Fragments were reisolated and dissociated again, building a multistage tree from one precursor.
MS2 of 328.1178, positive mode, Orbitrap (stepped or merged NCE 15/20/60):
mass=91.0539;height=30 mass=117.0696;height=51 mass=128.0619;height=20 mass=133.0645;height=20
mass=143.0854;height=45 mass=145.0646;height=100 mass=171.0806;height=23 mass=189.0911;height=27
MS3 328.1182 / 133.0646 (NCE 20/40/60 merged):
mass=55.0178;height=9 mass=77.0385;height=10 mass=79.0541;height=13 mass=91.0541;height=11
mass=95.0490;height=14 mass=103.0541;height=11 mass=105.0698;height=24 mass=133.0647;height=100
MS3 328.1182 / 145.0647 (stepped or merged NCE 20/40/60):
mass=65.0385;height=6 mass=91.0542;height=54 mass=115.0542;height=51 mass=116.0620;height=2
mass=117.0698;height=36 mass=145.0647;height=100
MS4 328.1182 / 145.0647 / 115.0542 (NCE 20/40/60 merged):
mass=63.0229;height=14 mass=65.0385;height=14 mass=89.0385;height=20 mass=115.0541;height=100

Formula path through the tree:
C18H18NO5+, minus C9H9NO4 gives C9H9O+
C18H18NO5+, minus C8H9NO4 gives C10H9O+, minus CH2O gives C9H7+
Q: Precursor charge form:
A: [M+H]+
Q: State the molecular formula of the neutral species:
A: C18H17NO5
Q: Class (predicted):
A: Benzene and substituted derivatives / Nitrobenzenes
Q: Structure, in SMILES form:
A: O=C1OC(COc2ccccc2[N+](=O)[O-])CC1Cc1ccccc1
Q: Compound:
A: 3BDO
